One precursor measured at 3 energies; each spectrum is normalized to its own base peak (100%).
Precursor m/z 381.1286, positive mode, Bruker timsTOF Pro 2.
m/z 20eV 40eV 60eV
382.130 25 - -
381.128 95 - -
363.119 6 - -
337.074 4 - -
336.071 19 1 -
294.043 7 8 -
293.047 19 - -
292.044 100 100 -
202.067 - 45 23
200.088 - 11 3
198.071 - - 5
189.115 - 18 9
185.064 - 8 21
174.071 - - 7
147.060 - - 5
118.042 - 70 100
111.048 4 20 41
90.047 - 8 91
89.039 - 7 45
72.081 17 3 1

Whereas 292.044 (C14H11FNO3S+) is the most intense fragment under gentle conditions, 118.042 (C8H6O+) prevails under harsh ones.
1. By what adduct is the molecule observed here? [M+H]+
2. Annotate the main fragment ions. 336.071 C16H15FNO4S+, 292.044 C14H11FNO3S+, 189.115 C12H15NO+, 118.042 C8H6O+, 90.047 C7H6+, 89.039 C7H5+, 72.081 C4H10N+
3. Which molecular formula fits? C18H21FN2O4S
4. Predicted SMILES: CCN(CCO)C(=O)c1cc(S(=O)(=O)Nc2ccc(F)cc2)ccc1C
